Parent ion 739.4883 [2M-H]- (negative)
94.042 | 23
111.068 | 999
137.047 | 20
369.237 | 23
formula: C20H30N6O
smiles: CCC1(CNC(=O)NC(C)c2nc[nH]n2)CCN(Cc2ccccc2)CC1
instrument: Bruker timsTOF Pro 2
collision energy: 60 eV
ccs: 272.4
